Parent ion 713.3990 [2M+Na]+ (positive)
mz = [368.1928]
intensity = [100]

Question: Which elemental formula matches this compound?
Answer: C19H27N3O3
Question: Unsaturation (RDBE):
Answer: 8
Question: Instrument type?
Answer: Bruker timsTOF Pro 2
Question: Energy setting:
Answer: 60 eV
Question: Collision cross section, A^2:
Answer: 278.3
